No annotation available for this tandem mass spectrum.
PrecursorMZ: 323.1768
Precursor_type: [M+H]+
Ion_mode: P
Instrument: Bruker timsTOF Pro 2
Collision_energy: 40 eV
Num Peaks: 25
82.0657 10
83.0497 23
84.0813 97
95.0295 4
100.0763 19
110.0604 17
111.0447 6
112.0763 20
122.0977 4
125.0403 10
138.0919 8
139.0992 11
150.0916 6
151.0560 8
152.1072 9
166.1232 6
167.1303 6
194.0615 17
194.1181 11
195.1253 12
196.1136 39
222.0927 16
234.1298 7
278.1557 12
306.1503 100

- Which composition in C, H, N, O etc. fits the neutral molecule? C17H23FN2O3
- Proposed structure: NCC1CCC(C(=O)N2CCC(Oc3ccc(F)cc3)CC2)O1
